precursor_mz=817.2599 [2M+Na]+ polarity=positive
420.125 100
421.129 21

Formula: C20H17F2N5O2
What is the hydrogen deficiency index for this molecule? 14
Instrument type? Bruker timsTOF Pro 2
Energy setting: 40 eV
Collision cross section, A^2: 260.2
